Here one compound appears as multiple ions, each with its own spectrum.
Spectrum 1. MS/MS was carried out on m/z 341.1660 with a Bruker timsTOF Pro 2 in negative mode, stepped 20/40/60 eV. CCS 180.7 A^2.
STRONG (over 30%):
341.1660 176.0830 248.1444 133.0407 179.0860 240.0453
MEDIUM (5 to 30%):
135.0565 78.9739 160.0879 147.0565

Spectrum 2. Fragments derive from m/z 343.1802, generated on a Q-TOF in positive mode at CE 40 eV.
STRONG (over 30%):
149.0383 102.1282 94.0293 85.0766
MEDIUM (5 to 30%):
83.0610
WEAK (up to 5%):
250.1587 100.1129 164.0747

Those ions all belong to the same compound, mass 342.1733 from 341.1660 as [M-H]-; 342.1729 from 343.1802 as [M+H]+.
FORMULA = C15H26N4O3S
FRAGMENTS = from the [M+H]+ precursor, 250.1587 C10H24N3O2S+, 102.1282 C6H16N+, 94.0293 C5H4NO+, 85.0766 C4H9N2+, 83.0610 C4H7N2+
SMILES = CCCN(CCC)S(=O)(=O)N1CCN(C(=O)c2ccc[nH]2)CC1
